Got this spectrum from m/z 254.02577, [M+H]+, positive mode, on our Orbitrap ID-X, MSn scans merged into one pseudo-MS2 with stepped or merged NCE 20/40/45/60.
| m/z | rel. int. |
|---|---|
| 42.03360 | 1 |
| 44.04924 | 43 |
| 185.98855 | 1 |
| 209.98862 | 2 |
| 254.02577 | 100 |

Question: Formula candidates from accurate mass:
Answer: C7H10ClFN3O2P (+0.7 ppm), C9H8ClN5S (-1.6 ppm), C5H11Cl2F2N3O2 (-4.5 ppm); 15 CHNOPSFCl formulas within 5 ppm
Question: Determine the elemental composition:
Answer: C9H8ClN5S
Question: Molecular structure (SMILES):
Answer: Clc1ccc2nsnc2c1NC1=NCCN1
Question: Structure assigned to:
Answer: tizanidine
